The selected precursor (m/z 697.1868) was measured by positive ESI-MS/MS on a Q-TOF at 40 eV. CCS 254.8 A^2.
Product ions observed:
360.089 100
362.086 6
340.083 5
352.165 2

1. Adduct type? [2M+Na]+
2. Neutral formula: C16H17ClFN3O2
